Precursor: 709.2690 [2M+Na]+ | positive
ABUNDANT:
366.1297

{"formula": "C17H20F3NO3", "instrument": "Bruker timsTOF Pro 2", "collision_energy": "stepped 20/40/60 eV", "ccs": "253.9"}
